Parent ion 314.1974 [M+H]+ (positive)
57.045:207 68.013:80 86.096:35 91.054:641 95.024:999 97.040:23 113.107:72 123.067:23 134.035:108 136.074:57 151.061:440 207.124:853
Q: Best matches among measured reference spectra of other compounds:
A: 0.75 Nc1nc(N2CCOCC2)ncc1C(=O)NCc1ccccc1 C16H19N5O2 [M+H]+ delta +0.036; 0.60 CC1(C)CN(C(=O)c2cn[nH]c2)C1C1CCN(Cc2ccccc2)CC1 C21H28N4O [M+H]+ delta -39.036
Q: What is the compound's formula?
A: C17H23N5O
Q: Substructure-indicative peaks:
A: 91.054 = benzyl/tropylium
Q: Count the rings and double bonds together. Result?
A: 9
Q: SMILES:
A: CCCCN(C)c1ncc(C(=O)NCc2ccccc2)c(N)n1
Q: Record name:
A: 4-AMINO-N-BENZYL-2-[BUTYL(METHYL)AMINO]PYRIMIDINE-5-CARBOXAMIDE
Q: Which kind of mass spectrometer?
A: Orbitrap ID-X
Q: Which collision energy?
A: NCE 60%
